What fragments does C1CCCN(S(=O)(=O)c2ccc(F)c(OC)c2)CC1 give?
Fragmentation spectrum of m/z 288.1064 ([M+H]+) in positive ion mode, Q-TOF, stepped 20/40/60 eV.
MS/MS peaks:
Medium [5–30 %]: m/z 110.0167; 141.0351
Large [> 30 %]: m/z 70.0653; 95.0294; 98.0967; 125.0403; 189.0021; 288.1069
Collision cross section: 160.0
